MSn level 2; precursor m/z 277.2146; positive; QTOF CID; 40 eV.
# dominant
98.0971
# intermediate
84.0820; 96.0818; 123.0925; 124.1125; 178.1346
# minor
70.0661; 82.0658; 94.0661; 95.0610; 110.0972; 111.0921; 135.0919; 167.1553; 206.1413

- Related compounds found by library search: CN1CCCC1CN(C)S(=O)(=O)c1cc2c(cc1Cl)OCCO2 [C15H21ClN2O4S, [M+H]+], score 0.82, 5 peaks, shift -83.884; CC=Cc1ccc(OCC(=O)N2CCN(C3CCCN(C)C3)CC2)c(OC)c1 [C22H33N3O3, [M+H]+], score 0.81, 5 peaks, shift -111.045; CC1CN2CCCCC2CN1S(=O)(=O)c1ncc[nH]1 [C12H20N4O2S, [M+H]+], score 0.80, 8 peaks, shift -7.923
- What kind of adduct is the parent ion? [M+H]+
- Formula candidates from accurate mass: C13H29ClN4 (-2.7 ppm), C14H24N6 (+3.9 ppm), C11H28N6S (-8.3 ppm); 8 CHNOPSFCl formulas within 10 ppm
- Write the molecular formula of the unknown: C14H24N6
- Assign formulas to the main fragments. 124.1125 C8H14N+, 123.0925 C7H11N2+, 98.0971 C6H12N+, 96.0818 C6H10N+, 84.0820 C5H10N+
- Annotated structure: C1CC(N2CCCC2)CN(Cc2nnnn2C2CC2)C1
